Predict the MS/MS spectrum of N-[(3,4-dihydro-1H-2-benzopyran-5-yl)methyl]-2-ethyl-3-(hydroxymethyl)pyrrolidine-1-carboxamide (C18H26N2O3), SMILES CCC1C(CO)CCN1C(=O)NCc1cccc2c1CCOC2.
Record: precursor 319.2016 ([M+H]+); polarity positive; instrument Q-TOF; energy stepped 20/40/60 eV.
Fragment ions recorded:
91.055	166
95.087	145
112.113	67
113.097	23
115.055	310
117.071	575
129.070	36
130.123	999
138.092	86
147.081	169
156.103	195
319.202	859
Ion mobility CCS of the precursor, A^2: 176.8
